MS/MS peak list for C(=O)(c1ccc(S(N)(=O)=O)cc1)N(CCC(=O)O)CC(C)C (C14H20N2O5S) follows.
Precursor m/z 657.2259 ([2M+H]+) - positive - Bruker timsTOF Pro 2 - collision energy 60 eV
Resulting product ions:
- S >30%: 184.007 [C7H6NO3S+]
- M 5-30%: 86.097 [C5H12N+], 121.029
- W <5%: 259.091
